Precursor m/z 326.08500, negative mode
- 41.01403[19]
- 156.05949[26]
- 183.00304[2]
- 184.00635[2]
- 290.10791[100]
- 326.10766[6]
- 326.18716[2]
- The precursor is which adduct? [M+Cl]-
- Candidate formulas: C13H23ClNO2P (+0.4 ppm), C13H17N5OS (+0.7 ppm), C8H12F3N9 (-4.0 ppm), C10H15F6N3 (-4.9 ppm); 13 CHNOPSFCl formulas within 5 ppm
- Which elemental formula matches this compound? C13H17N5OS
- Calculated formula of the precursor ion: C13H17ClN5OS-
- 2D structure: CC(C)(C)c1nsc(NC(=O)NCc2cccnc2)n1
- MS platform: Orbitrap ID-X
- CE: merged NCE 15/20/60
